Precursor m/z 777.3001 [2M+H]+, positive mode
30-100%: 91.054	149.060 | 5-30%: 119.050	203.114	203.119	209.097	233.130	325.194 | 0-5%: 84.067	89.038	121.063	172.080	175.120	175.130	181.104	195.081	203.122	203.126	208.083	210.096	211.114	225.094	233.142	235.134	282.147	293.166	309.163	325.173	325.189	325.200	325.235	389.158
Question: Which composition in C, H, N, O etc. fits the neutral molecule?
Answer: C20H24N2O4S
Question: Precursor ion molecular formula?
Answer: C40H49N4O8S2+
Question: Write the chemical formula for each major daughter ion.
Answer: 203.119 C12H15N2O+; 149.060 C9H9O2+; 91.054 C7H7+
Question: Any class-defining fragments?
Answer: 91.054 = benzyl/tropylium
Question: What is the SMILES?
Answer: COCc1cccc(C(=O)N2CCN(S(=O)(=O)Cc3ccccc3)CC2)c1
Question: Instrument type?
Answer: Bruker timsTOF Pro 2
Question: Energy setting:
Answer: 60 eV
Question: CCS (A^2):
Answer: 277.2
